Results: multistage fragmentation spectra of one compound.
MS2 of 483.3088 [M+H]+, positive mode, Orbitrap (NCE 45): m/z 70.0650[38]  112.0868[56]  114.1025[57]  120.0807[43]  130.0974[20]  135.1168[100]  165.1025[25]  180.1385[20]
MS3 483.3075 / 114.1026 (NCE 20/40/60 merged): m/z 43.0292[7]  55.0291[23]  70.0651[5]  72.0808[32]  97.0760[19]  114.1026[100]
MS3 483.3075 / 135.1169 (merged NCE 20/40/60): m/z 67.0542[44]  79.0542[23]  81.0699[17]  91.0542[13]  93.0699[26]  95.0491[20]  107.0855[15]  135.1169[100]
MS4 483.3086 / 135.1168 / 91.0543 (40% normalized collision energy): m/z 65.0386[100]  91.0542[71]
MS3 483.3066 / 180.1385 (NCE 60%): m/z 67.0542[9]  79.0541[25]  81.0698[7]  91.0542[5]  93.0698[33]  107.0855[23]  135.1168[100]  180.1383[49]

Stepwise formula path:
C26H39N6O3+, minus C21H27N3O3 gives C5H12N3+
C26H39N6O3+, minus C16H24N6O3 gives C10H15+, minus C3H8 gives C7H7+
C26H39N6O3+, minus C15H21N5O2 gives C11H18NO+
{"formula": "C26H38N6O3", "smiles": "NC(=O)C(Cc1ccccc1)NC(=O)C(CCCN=C(N)N)NC(=O)C12CC3CC(CC(C3)C1)C2"}
